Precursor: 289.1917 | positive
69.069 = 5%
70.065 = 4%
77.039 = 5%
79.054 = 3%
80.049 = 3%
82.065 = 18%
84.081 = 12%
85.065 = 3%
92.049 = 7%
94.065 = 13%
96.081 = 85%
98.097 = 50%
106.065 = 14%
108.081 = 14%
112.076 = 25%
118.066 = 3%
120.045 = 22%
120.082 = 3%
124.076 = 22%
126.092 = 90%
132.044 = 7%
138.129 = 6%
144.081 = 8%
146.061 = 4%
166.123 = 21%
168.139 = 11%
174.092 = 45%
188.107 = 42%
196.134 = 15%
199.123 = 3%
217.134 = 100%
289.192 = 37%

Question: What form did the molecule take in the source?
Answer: [M+H]+
Question: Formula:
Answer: C17H24N2O2
Question: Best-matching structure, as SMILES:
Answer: CC1(CN2CCC(C(=O)Nc3ccccc3)CC2)COC1
Question: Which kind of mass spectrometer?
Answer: Bruker timsTOF Pro 2
Question: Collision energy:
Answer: 40 eV
Question: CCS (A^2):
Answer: 172.2
